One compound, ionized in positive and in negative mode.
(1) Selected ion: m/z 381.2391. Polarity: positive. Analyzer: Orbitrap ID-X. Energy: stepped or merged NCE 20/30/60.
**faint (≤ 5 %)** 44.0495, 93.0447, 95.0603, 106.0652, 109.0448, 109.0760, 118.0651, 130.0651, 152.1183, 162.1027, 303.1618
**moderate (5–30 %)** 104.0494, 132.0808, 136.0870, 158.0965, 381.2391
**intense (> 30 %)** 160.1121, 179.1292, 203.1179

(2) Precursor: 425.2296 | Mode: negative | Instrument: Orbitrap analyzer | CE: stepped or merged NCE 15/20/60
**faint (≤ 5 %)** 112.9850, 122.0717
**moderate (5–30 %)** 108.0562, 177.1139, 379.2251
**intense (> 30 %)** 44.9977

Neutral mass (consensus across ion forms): 380.2318 from 381.2391 as [M+H]+, 380.2314 from 425.2296 as [M+HCOO]-
Q: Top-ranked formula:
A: C21H28N6O
Q: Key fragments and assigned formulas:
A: from the [M+H]+ precursor, 203.1179 C12H15N2O+; 179.1292 C9H15N4+; 160.1121 C11H14N+; 136.0870 C7H10N3+; 132.0808 C9H10N+
Q: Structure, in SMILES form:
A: Cc1nccc(N2CCN(C(=O)NC3CCCN(c4ccccc4)C3)CC2)n1
